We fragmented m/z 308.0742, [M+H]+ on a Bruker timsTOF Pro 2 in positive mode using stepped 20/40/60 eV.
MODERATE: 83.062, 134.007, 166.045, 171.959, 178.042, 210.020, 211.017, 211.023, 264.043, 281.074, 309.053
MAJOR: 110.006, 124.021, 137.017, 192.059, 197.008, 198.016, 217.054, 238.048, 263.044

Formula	C11H13N7S2
Groups	thioether, thiophene
Smiles	Cn1c(SCCCc2nnn[nH]2)nnc1-c1cccs1
